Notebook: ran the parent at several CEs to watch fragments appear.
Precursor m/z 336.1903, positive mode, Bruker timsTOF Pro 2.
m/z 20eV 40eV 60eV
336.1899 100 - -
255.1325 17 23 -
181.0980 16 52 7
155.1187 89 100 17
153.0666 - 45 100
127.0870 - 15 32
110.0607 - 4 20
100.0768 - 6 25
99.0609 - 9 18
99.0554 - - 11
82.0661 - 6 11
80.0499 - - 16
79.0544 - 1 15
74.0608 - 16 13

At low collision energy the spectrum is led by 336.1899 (C15H25F3N3O2+); at high energy, 153.0666 (C7H9N2O2+) takes over.
Adduct	[M+H]+
Formula	C15H24F3N3O2
Smiles	CCC(C)C(NC(=O)N1CC(NC(=O)C2CCC2)C1)C(F)(F)F
